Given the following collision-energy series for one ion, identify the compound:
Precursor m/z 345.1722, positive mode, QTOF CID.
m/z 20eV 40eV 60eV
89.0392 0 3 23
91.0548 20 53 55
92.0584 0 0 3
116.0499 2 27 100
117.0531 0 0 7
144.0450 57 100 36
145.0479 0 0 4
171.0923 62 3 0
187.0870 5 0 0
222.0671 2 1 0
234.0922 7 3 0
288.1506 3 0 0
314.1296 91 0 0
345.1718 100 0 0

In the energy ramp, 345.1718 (C21H21N4O+) starts as the base peak and 116.0499 (C8H6N+) ends as it.
Adduct	[M+H]+
Fragments	314.1296 C20H16N3O+; 171.0923 C11H11N2+; 144.0450 C9H6NO+; 116.0499 C8H6N+; 91.0548 C7H7+; 89.0392 C7H5+
Formula	C21H20N4O
Smiles	c1cnc(CN(C)C(=O)c2cc3ccccn3c2)n1Cc1ccccc1
